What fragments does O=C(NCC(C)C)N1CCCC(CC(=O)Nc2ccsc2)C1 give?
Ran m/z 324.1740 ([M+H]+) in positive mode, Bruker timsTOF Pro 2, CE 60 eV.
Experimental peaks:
m/z:126.0919 | relInt:100.0
m/z:98.0060 | relInt:83.9
m/z:100.0217 | relInt:83.8
m/z:108.0811 | relInt:31.7
m/z:81.0702 | relInt:24.0
m/z:80.0500 | relInt:23.4
m/z:79.0547 | relInt:18.8
m/z:83.0496 | relInt:13.1
m/z:82.0651 | relInt:11.4
m/z:109.0649 | relInt:11.2
m/z:84.0807 | relInt:11.1
m/z:126.0011 | relInt:9.1
m/z:96.0807 | relInt:8.3
m/z:81.0335 | relInt:6.8
m/z:83.0729 | relInt:5.8
m/z:164.0536 | relInt:5.8
